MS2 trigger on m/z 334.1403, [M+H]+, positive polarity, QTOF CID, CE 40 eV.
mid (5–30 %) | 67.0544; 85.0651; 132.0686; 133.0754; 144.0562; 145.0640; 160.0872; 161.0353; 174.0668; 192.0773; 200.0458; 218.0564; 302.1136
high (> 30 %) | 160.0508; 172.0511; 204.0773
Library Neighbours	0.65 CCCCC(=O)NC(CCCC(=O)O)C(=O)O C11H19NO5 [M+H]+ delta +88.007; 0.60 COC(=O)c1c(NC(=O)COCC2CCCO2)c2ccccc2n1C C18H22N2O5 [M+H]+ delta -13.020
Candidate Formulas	C16H19N3O5 (+1.7 ppm), C12H23F3NO4P (+4.0 ppm), C9H24FN5O3S2 (+7.7 ppm); 55 CHNOPSFCl formulas within 10 ppm
Formula	C16H19N3O5
Fragments	302.1136 C15H16N3O4+; 218.0564 C10H8N3O3+; 204.0773 C10H10N3O2+; 200.0458 C10H6N3O2+; 192.0773 C9H10N3O2+; 172.0511 C9H6N3O+; 160.0508 C8H6N3O+; 85.0651 C5H9O+
Neutral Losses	CH4O (methanol) to 302.1136
Rdbe	9
Smiles	C(=O)(COCC1CCCO1)Nc1ccn2ncc(C(=O)OC)c2c1
